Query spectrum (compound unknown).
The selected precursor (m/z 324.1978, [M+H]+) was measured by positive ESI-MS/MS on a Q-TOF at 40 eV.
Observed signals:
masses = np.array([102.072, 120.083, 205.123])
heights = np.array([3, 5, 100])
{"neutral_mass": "323.1897", "formula": "C18H26FNO3", "groups": "amide; phenol; alcohol; benzene ring; pyrrolidine", "smiles": "C(=O)(c1cc(C(C)C)cc(C(C)C)c1O)N1CC(F)CC1CO", "name": "2-[(2S,4S)-4-fluoro-2-(hydroxymethyl)pyrrolidine-1-carbonyl]-4,6-bis(propan-2-yl)phenol"}
